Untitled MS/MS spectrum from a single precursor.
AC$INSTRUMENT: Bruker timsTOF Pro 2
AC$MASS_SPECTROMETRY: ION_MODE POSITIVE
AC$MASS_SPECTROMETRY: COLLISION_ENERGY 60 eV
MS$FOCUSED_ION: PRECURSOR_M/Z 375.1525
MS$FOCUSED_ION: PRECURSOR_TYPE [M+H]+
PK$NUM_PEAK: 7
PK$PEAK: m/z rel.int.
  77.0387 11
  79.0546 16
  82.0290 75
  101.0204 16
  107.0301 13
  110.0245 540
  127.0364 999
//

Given [M+H]+, one obtains M = 375.1525 - 1.0073 = 374.1452 Da.
Formula: C20H20F2N2O3, +2.7 ppm, RDBE 11 (one of 104 candidates at 10 ppm).
Diagnostic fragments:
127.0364 C7H5F2+, loss of C13H16N2O3
82.0290 C4H4NO+, loss of C16H17F2NO2
For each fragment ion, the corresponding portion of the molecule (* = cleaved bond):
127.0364 *Cc1c(F)cccc1F
Answer: C20H20F2N2O3, CC(Cc1c(F)cccc1F)NC(=O)CN1C(=O)C2C3C=CC(C3)C2C1=O
